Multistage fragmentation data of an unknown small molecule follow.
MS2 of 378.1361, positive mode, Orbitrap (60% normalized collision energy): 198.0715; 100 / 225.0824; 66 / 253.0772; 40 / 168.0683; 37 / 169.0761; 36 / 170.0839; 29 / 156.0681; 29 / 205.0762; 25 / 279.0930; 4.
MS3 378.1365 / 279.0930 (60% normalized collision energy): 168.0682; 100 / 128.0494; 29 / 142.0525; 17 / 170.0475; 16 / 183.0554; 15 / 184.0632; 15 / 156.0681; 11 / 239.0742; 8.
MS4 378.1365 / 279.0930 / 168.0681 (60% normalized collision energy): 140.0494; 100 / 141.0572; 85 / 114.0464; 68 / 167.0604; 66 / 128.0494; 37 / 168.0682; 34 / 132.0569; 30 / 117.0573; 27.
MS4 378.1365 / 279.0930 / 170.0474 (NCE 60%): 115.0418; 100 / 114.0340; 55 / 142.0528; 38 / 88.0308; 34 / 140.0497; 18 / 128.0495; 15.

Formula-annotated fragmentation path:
C20H17FN5O2+, minus C3H5N3O gives C17H12FN2O+, minus C6H4FO gives C11H8N2+
C20H17FN5O2+, minus C3H5N3O gives C17H12FN2O+, minus C7H6F gives C10H6N2O+
adduct: [M+H]+
formula: C20H16FN5O2
smiles: c1cncc2c(NC(=O)CCn3ccnn3)ccc(Oc3ccc(F)cc3)c12
